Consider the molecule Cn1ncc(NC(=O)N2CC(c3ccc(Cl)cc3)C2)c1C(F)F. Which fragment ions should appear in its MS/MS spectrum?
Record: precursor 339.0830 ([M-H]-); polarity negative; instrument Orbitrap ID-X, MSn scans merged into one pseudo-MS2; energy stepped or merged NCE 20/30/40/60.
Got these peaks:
#1 339.0823|79
#2 271.0754|88
#3 201.0587|100
#4 201.0225|23
#5 161.0467|19
#6 160.0391|11
#7 146.0234|12
#8 145.0156|14
#9 81.0456|8
#10 64.0066|6
#11 41.9983|41
